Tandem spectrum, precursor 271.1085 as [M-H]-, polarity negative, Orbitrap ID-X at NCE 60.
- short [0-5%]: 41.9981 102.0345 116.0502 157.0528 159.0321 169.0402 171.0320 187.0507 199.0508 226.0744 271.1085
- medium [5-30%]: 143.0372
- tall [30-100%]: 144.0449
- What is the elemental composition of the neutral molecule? C15H16N2O3
- Give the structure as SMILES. c1(=O)c(C(=O)NCC2CCCO2)c[nH]c2ccccc12
